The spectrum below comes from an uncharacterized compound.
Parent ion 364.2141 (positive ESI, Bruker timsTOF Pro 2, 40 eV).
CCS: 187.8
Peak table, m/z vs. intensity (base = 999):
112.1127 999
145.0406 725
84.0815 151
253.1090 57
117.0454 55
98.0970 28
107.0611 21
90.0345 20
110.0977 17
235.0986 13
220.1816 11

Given [M+H]+, one obtains M = 364.2141 - 1.0073 = 363.2068 Da.
There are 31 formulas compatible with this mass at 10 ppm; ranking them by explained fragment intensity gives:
C21H25N5O +2.5 ppm, 100%
C18H26FN5O2 -0.6 ppm, 97%
C19H30N3O2P -2.0 ppm, 97%
C21H25N5O was retained as the molecular formula: +2.5 ppm, RDBE 12, best fragment agreement.
MS2 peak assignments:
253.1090 C14H13N4O+, loss of C7H13N
145.0406 C8H5N2O+, loss of C13H21N3
117.0454 C7H5N2+, loss of C14H21N3O
112.1127 C7H14N+, loss of C14H12N4O
84.0815 C5H10N+, loss of C16H16N4O
Bond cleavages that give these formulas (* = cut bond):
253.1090 *N(Cc1ccncc1)C(=O)c1cccc2cn[nH]c12
145.0406 *C(=O)c1cccc2cn[nH]c12
117.0454 *c1cccc2cn[nH]c12
112.1127 *CC1CCCN1CC
The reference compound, CCN1CCCC1CN(Cc1ccncc1)C(=O)c1cccc2cn[nH]c12, has the formula C21H25N5O.
